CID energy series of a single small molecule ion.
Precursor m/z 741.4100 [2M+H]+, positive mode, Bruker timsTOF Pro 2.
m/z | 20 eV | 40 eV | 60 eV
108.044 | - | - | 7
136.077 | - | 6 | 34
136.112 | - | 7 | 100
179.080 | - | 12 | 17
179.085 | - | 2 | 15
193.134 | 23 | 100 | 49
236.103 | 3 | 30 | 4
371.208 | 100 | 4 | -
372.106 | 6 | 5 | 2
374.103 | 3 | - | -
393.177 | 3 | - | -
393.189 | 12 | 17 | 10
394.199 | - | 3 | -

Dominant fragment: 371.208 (C20H27N4O3+) at low energy, 136.112 (C9H14N+) at high energy.
Product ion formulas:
371.208 C20H27N4O3+, 236.103 C11H14N3O3+, 193.134 C11H17N2O+, 136.112 C9H14N+, 136.077 C8H10NO+
Proposed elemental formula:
C20H26N4O3
Assigned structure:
CCOc1ncccc1CNC(=O)NCC(=O)Nc1c(C)cc(C)cc1C
